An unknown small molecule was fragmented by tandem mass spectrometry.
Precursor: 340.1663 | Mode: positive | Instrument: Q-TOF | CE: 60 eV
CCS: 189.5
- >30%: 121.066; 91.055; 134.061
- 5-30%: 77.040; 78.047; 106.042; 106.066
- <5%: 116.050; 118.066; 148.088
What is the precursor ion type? [M+H]+. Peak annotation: 134.061 C8H8NO+; 121.066 C8H9O+; 91.055 C7H7+; 78.047 C6H6+; 77.040 C6H5+. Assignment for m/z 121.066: C8H9O+. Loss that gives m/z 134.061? C11H14N2O2. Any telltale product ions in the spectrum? 91.055 = benzyl/tropylium; 77.040 = phenyl. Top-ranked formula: C19H21N3O3. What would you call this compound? 3-[(3-methoxyphenyl)methoxy]-2-methyl-N-[(5-methyl-1,2,4-oxadiazol-3-yl)methyl]aniline. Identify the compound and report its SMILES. COc1cccc(COc2cccc(NCc3noc(C)n3)c2C)c1.
